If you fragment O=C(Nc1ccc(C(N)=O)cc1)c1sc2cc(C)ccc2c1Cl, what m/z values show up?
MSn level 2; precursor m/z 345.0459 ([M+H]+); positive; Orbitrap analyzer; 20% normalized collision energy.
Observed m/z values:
|| Ion m/z || Rel. Int. || ion ||
|| 163.0495 || 22 || C8H7N2O2+ ||
|| 183.0023 || 38 || C9H8ClS+ ||
|| 208.9819 || 157 || C10H6ClOS+ ||
|| 302.0395 || 175 || C16H13ClNOS+ ||
|| 328.0185 || 131 || C17H11ClNO2S+ ||
|| 345.0447 || 999 || C17H14ClN2O2S+ ||
